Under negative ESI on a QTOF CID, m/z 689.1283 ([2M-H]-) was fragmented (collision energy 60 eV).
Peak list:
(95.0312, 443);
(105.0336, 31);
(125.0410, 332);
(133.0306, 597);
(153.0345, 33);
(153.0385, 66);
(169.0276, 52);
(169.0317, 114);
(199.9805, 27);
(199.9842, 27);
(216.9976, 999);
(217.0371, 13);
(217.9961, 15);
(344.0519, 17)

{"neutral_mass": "345.0682", "fragments": "216.9976 C8H6FO4S-; 125.0410 C7H6FO-; 105.0336 C7H5O-", "formula": "C14H16FNO6S", "groups": "carboxylic acid; ester; methoxy; sulfonamide; benzene ring; pyrrolidine; aryl fluoride", "smiles": "N1(S(=O)(=O)c2cccc(F)c2C(=O)OC)CCCC1(C)C(=O)O"}
